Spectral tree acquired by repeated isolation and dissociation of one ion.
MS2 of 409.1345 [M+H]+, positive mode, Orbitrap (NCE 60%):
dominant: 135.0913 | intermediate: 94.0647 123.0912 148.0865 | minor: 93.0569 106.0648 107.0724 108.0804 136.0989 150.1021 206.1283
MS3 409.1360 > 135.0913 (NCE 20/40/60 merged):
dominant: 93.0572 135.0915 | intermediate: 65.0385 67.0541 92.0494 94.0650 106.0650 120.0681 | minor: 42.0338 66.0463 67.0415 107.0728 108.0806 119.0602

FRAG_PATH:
C18H25N4O3S2+ -(C10H14N2O3S2)-> C8H11N2+
{"formula": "C18H24N4O3S2", "smiles": "CN(C)c1ccc(CNC(=O)C2CCN(S(=O)(=O)c3cccs3)CC2)cn1"}
